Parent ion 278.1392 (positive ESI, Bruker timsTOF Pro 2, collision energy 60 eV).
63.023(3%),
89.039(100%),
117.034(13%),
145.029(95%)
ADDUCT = [M+H]+
NEUTRAL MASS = 277.1314
FORMULA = C15H19NO4
FRAGMENTS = 145.029 C9H5O2+; 117.034 C8H5O+; 89.039 C7H5+
GROUPS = amide, alcohol, benzene ring, furan
SMILES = CN(CC(C)(CO)CO)C(=O)c1coc2ccccc12
